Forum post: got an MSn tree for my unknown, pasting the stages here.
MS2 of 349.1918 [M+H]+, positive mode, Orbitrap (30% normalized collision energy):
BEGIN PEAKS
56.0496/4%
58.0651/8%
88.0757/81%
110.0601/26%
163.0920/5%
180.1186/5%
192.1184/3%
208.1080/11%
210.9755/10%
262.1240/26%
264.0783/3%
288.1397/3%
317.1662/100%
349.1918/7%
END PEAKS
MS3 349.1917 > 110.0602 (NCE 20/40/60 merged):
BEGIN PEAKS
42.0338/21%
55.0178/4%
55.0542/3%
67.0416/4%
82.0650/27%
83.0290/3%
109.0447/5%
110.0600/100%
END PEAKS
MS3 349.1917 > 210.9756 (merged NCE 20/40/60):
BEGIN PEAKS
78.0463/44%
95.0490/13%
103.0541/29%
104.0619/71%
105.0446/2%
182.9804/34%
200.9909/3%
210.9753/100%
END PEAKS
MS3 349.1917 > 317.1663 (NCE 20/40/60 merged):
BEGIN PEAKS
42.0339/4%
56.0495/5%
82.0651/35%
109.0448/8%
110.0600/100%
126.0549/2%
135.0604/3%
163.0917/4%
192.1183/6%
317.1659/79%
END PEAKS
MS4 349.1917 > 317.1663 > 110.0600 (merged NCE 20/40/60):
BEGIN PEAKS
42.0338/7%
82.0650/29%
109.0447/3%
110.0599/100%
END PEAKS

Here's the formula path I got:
C19H26FN2O3+ -(C13H18FNO2)-> C6H8NO+
C19H26FN2O3+ -(CH4O)-> C18H22FN2O2+ -(C12H14FNO)-> C6H8NO+
Formula	C19H25FN2O3
Smiles	COCCN1CC(C(=O)N2CCCC2Cc2cccc(F)c2)CC1=O
